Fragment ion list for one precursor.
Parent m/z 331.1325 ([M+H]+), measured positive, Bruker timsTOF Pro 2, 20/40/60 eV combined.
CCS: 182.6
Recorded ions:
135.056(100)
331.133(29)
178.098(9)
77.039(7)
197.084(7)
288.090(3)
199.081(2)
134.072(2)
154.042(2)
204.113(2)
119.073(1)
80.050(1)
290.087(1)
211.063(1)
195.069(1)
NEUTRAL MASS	330.1247
PRECURSOR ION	C17H20ClN4O+
FRAGMENTS	288.090 C15H15ClN3O+, 197.084 C10H14ClN2+, 178.098 C9H12N3O+, 135.056 C7H7N2O+, 77.039 C6H5+
DIAGNOSTIC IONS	77.039 = phenyl
FORMULA	C17H19ClN4O
RDBE	10
GROUPS	amide; aniline nitrogen; benzene ring; piperazine; pyrazole; aryl chloride
SMILES	c1(C(=O)N2CCN(c3ccc(Cl)cc3)CC2)n[nH]c2c1CCC2
